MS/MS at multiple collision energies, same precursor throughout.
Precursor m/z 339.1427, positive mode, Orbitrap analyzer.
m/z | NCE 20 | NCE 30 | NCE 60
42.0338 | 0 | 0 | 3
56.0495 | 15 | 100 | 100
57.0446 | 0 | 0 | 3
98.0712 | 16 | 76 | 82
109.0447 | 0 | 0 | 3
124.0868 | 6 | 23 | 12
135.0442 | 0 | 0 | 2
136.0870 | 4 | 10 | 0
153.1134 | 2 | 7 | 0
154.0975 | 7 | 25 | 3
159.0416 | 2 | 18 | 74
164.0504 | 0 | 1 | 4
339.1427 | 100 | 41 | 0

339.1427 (C16H18F3N4O+) rules the low-energy spectrum, and 56.0495 (C3H6N+) rules the high-energy one.
Q: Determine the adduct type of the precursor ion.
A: [M+H]+
Q: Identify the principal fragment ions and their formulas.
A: 159.0416 C8H6F3+; 124.0868 C6H10N3+; 98.0712 C4H8N3+; 56.0495 C3H6N+
Q: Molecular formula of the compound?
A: C16H17F3N4O
Q: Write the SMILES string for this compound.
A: Cc1nc(C)n(C2CN(C(=O)Cc3ccccc3C(F)(F)F)C2)n1
